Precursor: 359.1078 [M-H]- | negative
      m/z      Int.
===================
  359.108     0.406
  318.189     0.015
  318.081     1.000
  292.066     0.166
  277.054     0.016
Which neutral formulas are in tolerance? C8H16ClF3N10O (+0.4 ppm), C18H20N2O4S (+1.9 ppm), C14H19F2N4O3P (-3.4 ppm), C16H23ClFN2O2P (-5.3 ppm), C13H18F2N6O2S (-8.1 ppm); 108 CHNOPSFCl formulas within 10 ppm
Molecular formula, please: C18H20N2O4S
Assign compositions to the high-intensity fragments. 318.081 C16H16NO4S-, 292.066 C14H14NO4S-
Index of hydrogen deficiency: 10
Substructures: nitrile, sulfonamide, benzene ring
SMILES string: CCOc1ccc(Oc2ccc(S(=O)(=O)NC(C)CC#N)cc2)cc1
Which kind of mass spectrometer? Bruker timsTOF Pro 2
CE: 20 eV
CCS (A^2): 195.3
